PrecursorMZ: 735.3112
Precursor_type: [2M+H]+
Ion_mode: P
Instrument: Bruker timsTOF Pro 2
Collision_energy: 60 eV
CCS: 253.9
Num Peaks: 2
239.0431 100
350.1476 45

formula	C18H20F3N3O2
fragments	350.1476 C18H19F3N3O+, 239.0431 C11H6F3N2O+
smiles	CC1(O)CCCN(C(=O)c2ccc(-n3ccc(C(F)(F)F)n3)cc2)CC1
